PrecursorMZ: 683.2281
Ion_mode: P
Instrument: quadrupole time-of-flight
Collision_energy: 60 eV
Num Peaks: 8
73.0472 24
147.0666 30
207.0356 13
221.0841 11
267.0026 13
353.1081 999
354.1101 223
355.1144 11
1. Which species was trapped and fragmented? [2M+Na]+
2. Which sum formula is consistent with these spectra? C15H17F3N2O3
3. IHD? 7
4. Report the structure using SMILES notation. O=C(C1COCCO1)N1CCN(CC(F)(F)F)c2ccccc21
